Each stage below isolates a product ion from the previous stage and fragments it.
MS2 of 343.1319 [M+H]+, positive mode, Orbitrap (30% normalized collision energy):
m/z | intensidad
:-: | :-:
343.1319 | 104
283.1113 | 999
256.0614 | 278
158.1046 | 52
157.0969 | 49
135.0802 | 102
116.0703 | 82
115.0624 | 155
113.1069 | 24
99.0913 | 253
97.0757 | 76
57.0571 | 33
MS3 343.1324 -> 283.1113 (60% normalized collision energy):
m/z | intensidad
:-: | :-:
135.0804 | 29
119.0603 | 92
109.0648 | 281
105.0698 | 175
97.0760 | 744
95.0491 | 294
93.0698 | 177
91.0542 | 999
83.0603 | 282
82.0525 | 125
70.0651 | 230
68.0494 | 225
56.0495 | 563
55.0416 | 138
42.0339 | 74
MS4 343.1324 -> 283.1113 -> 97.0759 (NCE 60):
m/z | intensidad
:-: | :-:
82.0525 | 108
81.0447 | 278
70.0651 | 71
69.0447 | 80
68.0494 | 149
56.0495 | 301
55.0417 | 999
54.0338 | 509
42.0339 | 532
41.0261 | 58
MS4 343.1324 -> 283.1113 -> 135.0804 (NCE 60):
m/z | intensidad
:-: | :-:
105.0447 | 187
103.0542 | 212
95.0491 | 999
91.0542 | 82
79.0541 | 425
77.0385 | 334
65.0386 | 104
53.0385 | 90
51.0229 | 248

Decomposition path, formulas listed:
C15H23N2O5S+ -(C2H4O2)-> C13H19N2O3S+ -(C8H10O3S)-> C5H9N2+
Question: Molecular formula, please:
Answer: C15H22N2O5S
Question: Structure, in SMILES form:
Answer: COc1ccc(C)cc1S(=O)(=O)N1CCN(CCC(=O)O)CC1
